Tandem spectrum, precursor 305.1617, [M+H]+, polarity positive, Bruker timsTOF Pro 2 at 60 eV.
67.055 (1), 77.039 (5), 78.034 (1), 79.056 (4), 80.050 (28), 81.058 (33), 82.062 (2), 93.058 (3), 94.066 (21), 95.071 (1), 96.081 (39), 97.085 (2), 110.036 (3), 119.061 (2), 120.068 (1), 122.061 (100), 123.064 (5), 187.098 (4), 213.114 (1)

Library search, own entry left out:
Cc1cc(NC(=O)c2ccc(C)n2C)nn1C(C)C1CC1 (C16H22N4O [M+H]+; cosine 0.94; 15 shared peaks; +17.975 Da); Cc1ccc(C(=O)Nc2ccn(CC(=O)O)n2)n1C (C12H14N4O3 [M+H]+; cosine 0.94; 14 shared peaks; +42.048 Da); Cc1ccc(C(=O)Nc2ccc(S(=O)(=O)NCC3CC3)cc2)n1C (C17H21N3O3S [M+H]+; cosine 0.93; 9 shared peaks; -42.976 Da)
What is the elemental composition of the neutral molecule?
C15H20N4O3
Fragment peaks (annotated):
122.061 C7H8NO+; 96.081 C6H10N+; 81.058 C5H7N+
Annotated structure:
CCCC(C(=O)O)n1ccc(NC(=O)c2ccc(C)n2C)n1
